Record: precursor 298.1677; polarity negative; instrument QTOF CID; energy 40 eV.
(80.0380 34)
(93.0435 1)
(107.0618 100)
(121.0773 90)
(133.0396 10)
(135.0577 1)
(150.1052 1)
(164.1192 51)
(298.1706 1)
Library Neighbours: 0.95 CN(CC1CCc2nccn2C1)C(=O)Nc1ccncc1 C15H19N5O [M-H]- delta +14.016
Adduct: [M-H]-
Formula: C16H21N5O
Precursor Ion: C16H20N5O-
Fragments: 164.1192 C9H14N3-, 133.0396 C7H5N2O-, 121.0773 C7H9N2-, 107.0618 C6H7N2-, 80.0380 C4H4N2-
Smiles: c1cc(NC(=O)N(C)CC2CCc3nccn3C2)cc(C)n1
